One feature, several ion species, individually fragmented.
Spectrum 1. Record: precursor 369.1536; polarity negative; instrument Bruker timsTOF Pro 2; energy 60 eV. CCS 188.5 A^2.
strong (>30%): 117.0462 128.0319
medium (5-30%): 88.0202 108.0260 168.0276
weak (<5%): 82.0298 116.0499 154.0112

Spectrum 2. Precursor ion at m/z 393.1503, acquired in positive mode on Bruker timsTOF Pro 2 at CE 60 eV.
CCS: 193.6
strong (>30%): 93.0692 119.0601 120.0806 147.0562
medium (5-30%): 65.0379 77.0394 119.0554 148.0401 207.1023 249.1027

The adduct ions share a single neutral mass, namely 370.1609 from 369.1536 as [M-H]-, 370.1611 from 393.1503 as [M+Na]+.
Elemental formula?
C20H20F2N4O
Which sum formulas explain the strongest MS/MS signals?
from the [M-H]- precursor, 168.0276 C8H4F2NO-, 128.0319 C6H4F2N-, 117.0462 C7H5N2-, 108.0260 C6H3FN-, 82.0298 C4H4NO-
Annotated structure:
N#Cc1ccccc1N1CCCN(CC(=O)Nc2ccc(F)c(F)c2)CC1
